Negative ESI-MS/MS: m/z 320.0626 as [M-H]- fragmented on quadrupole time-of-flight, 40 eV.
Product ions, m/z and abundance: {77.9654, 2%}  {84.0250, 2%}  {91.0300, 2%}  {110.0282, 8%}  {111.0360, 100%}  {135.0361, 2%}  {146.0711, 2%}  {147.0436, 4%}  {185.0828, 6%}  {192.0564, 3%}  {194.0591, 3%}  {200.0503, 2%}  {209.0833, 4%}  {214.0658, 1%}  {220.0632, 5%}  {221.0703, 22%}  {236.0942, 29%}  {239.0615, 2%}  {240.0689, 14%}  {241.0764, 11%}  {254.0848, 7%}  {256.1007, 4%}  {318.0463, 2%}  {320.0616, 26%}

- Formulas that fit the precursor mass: C13H9F6N3 (-0.6 ppm), C13H12FN5O2S (+0.9 ppm), C10H18F3NO3S2 (+5.8 ppm), C7H17ClFN5O4S (+7.8 ppm); 71 CHNOPSFCl formulas within 10 ppm
- Molecular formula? C13H12FN5O2S
- Parent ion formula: C13H11FN5O2S-
- Note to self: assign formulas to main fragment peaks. 111.0360 C5H4FN2-
- Connectivity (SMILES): Cc1nn(C)c2ncc(S(=O)(=O)Nc3ccc(F)cn3)cc12
